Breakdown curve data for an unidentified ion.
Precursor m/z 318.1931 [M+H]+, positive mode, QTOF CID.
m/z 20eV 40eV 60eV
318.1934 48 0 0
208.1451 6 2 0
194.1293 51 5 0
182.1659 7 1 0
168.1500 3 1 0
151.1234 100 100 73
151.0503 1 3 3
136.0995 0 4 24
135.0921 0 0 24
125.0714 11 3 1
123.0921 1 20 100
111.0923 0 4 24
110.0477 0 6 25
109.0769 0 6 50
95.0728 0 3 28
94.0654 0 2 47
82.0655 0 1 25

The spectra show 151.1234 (C9H15N2+) as the strongest signal at low energy, with 123.0921 (C7H11N2+) taking its place at high energy.
formula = C16H23N5O2
smiles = COc1ncccc1NC(=O)NC(C)Cc1c(C)nn(C)c1C
name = 1-(2-methoxypyridin-3-yl)-3-[1-(1,3,5-trimethyl-1H-pyrazol-4-yl)propan-2-yl]urea
